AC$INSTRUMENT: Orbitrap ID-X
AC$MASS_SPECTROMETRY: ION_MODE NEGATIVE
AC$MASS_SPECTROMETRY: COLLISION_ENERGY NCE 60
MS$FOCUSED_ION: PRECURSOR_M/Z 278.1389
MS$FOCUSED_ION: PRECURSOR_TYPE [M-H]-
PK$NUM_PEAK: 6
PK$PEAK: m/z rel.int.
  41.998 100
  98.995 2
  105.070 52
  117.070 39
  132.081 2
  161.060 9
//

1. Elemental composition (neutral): C15H21NO4
2. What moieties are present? carboxylic acid; carbamate; benzene ring
3. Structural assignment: Cc1cccc(CC(NC(=O)OC(C)(C)C)C(=O)O)c1
